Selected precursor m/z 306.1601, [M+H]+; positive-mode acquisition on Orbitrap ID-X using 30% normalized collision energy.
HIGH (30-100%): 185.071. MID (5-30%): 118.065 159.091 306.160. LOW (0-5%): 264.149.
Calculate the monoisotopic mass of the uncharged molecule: 305.1528
Determine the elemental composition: C19H19N3O
Assign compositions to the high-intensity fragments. 185.071 C11H9N2O+, 159.091 C10H11N2+, 118.065 C8H8N+
Inferred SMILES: CCc1ccccc1NC(=O)c1cnn(-c2ccccc2)c1C
